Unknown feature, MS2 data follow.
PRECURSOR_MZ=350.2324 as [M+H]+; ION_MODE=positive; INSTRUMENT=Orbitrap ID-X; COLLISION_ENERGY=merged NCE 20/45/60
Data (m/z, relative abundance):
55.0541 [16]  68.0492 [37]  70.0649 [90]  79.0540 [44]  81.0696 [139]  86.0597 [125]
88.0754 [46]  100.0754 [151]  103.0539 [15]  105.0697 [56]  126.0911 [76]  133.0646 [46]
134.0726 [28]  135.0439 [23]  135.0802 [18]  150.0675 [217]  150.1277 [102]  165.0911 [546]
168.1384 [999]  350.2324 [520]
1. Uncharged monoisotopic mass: 349.2253
2. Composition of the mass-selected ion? C20H32NO4+
3. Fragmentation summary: 168.1384 C10H18NO+, 165.0911 C10H13O2+, 150.0675 C9H10O2+, 100.0754 C5H10NO+, 81.0696 C6H9+
4. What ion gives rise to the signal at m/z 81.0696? C6H9+
5. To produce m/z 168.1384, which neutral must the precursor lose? C10H14O3
6. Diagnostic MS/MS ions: 70.0649 = pyrrolinium (proline/pyrrolidine immonium)
7. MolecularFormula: C20H31NO4
8. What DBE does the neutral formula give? 6
9. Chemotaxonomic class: Phenols / Tyrosols and derivatives
10. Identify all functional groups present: alcohol; methoxy; tertiary amine; benzene ring; pyrrolidine
11. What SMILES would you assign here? O(C)c1ccc(CCOC2CCCCC2N2CCC(O)C2)cc1OC
12. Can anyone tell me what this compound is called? Vernakalant
